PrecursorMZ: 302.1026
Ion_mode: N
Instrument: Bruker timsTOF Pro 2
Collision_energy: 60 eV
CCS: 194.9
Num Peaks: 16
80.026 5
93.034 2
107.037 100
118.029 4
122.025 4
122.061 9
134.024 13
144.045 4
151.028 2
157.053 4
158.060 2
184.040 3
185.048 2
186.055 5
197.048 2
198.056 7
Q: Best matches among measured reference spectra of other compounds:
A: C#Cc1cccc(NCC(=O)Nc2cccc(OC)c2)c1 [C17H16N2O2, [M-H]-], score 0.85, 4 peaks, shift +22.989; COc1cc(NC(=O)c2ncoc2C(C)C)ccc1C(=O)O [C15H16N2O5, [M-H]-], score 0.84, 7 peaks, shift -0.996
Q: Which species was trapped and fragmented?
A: [M-H]-
Q: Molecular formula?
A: C16H17NO5
Q: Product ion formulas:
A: 198.056 C12H8NO2-; 186.055 C11H8NO2-; 134.024 C7H4NO2-; 122.061 C7H8NO-; 80.026 C5H4O-
Q: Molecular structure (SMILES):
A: CCCc1occc1C(=O)Nc1ccc(C(=O)O)c(OC)c1
